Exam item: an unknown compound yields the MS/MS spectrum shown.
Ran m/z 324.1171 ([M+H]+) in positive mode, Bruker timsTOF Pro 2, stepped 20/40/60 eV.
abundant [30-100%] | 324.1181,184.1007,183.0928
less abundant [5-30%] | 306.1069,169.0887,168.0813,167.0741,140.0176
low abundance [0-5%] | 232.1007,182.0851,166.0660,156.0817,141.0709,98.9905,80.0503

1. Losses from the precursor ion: H2O (water) to 306.1069
2. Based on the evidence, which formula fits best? C18H17N3OS
3. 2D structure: Cc1nc(C(=O)NC(c2ccccc2)c2ccncc2)c(C)s1
